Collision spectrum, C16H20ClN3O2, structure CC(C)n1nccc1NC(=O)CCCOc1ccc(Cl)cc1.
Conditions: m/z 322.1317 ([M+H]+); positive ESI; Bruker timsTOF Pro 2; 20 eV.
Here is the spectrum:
69.0336: 38
84.0557: 999
110.0355: 24
126.1024: 38
152.0824: 630
179.0264: 27
197.0374: 293
262.0745: 49
280.0851: 458
322.1322: 570
Collision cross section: 173.6
